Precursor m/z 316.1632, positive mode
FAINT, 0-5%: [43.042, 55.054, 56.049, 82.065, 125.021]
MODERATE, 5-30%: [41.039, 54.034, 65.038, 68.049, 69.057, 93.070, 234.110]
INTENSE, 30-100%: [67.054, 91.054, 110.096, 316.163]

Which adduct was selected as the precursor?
[M+H]+
Mass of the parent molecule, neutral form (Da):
315.1558
What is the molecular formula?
C15H20F3N3O
What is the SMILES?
Cc1cnn(C2CC3CCC(C2)N3C(=O)CCC(F)(F)F)c1
Instrument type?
Orbitrap ID-X, MSn scans merged into one pseudo-MS2
Energy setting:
stepped or merged NCE 20/30/40/60
